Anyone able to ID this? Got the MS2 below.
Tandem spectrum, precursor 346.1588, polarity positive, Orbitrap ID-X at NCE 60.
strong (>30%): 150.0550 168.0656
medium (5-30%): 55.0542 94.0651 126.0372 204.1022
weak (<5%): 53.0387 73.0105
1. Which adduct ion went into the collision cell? [M+H]+
2. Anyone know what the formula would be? C18H23N3O2S
3. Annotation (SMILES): Cc1nc(CCNC(=O)c2c(C)cc(C)n(CC3CC3)c2=O)cs1
